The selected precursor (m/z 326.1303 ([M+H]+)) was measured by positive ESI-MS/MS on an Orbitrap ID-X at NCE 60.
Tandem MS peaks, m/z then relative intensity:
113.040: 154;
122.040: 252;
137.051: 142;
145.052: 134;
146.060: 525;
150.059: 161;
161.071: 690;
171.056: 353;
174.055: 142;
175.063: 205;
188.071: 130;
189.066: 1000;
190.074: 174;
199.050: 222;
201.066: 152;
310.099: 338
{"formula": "C18H16FN3O2", "smiles": "COc1cc2c(cc1OC)-c1[nH]nc(Nc3cccc(F)c3)c1C2"}
